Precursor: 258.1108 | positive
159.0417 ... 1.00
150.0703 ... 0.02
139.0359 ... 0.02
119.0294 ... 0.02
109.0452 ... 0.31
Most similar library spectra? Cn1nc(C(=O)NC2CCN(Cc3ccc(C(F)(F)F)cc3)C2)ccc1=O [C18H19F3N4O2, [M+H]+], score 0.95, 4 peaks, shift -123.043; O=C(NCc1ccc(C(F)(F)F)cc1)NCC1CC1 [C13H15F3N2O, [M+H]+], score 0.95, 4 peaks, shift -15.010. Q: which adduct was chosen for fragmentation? [M+H-NH3]+. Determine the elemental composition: C13H17F3N2O. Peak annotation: 159.0417 C8H6F3+; 109.0452 C7H6F+. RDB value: 5. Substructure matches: amide, primary amine, benzene ring, trifluoromethyl. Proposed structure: CN(Cc1ccccc1C(F)(F)F)C(=O)CCCN. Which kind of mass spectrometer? Bruker timsTOF Pro 2. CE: 40 eV. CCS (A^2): 147.3.
